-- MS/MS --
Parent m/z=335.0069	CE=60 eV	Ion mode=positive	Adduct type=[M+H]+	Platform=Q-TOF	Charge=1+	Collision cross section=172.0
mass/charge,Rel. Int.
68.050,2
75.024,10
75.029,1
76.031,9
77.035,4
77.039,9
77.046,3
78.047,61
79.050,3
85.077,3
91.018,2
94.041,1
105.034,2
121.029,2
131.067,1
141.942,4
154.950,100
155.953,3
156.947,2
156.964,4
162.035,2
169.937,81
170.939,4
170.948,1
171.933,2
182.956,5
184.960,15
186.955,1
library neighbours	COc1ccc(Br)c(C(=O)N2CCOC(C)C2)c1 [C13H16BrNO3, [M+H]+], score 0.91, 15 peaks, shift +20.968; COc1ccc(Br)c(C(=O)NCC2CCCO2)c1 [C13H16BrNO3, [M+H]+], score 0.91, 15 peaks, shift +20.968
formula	C11H15BrN2O3S
smiles	COc1cc(S(=O)(=O)N2CCC(N)C2)ccc1Br
